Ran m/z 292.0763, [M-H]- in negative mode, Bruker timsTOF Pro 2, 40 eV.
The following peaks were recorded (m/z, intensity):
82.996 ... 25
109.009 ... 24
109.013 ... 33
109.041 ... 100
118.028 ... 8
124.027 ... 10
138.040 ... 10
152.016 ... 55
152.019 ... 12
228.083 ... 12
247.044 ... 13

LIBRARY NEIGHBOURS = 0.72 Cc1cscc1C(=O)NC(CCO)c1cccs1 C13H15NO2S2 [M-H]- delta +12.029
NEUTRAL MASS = 293.0834
FORMULA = C13H15N3O3S
SMILES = Cn1nc(C(=O)NC(CCO)c2cccs2)ccc1=O
NAME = N-[3-hydroxy-1-(thiophen-2-yl)propyl]-1-methyl-6-oxo-1,6-dihydropyridazine-3-carboxamide
